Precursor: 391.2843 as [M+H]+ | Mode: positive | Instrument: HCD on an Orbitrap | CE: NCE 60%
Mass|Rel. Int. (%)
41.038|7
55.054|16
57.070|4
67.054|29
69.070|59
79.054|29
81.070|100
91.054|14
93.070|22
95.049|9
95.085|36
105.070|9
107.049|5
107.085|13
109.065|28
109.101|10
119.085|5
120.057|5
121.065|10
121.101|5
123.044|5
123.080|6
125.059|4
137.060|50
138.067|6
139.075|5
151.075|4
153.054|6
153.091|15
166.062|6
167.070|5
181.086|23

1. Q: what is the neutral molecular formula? C24H38O4
2. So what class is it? Lipids and lipid-like molecules / Prenol lipids
3. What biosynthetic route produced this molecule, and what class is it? Terpenoids; Meroterpenoids; Prenyl quinone meroterpenoids
4. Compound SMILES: CC(=CCC1C(C)C(=O)C(OC)=C(OC)C1O)CCC=C(C)CCC=C(C)C
5. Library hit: antroquinonol
6. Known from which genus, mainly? Taiwanofungus
